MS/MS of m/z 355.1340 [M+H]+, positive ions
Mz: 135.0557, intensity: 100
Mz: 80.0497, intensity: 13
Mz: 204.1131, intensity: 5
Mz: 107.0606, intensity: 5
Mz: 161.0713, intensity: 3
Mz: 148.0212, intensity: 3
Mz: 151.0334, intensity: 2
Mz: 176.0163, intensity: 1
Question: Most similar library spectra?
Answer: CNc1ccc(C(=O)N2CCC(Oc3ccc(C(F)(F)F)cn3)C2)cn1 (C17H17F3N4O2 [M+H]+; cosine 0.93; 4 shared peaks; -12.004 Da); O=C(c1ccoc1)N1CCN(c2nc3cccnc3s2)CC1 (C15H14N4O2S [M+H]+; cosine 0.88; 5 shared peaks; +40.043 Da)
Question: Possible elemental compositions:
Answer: C17H18N6OS (+1.3 ppm), C14H25ClFN2O3P (-2.3 ppm), C16H22F4O2S (-2.7 ppm), C15H28FO2PS2 (+4.2 ppm), C11H21Cl2FN8 (+4.8 ppm); 90 CHNOPSFCl formulas within 10 ppm
Question: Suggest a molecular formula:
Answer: C17H18N6OS
Question: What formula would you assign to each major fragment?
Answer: 204.1131 C11H14N3O+, 161.0713 C9H9N2O+, 135.0557 C7H7N2O+, 107.0606 C6H7N2+, 80.0497 C5H6N+
Question: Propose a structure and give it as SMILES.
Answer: O=C(c1cnn2c1CCC2)N1CCN(c2ncnc3sccc23)CC1
Question: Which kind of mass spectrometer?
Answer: Bruker timsTOF Pro 2
Question: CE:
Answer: 60 eV
Question: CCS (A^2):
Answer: 187.5
